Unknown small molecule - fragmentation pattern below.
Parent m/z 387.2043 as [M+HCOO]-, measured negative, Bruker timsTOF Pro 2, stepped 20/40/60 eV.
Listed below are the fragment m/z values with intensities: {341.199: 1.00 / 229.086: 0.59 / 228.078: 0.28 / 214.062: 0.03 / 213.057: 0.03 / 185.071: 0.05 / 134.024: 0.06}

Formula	C19H26N4O2
Groups	amide; tertiary amine; benzene ring; pyrrolidine; pyrazole
Smiles	Cc1c(C(=O)Nc2ccc(OCCN3CCC(C)C3)cc2)cnn1C
